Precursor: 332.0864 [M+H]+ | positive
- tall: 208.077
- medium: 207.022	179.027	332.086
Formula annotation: C16H14FN3O2S. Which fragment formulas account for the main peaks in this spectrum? 207.022 C9H7N2O2S+; 179.027 C8H7N2OS+. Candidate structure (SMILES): n1oc(CCC(=O)N(C)c2ccccc2F)nc1-c1cccs1. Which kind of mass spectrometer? Orbitrap ID-X. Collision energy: 15% (normalized).
